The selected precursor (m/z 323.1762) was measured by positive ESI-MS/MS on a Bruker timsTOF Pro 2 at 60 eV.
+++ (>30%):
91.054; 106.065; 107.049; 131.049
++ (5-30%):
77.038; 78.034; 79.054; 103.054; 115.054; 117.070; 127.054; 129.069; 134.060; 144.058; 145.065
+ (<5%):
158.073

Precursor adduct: [M+H]+. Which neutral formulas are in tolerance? C20H22N2O2 (+2.5 ppm), C10H23FN8OS (-3.2 ppm), C10H20F2N8O2 (+3.7 ppm), C15H22F4N2O (+6.5 ppm), C14H27ClN2O4 (+9.3 ppm); 27 CHNOPSFCl formulas within 10 ppm. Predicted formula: C20H22N2O2. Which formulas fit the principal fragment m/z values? 131.049 C9H7O+, 127.054 C10H7+, 107.049 C7H7O+, 106.065 C7H8N+, 91.054 C7H7+. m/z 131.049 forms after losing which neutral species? C11H16N2O. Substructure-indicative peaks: 91.054 = benzyl/tropylium, 77.038 = phenyl. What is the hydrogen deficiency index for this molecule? 11. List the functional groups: amide, benzene ring, pyridine. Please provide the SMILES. C1CC2(C1)CC(NC(=O)CCc1ccccn1)c1ccccc1O2.
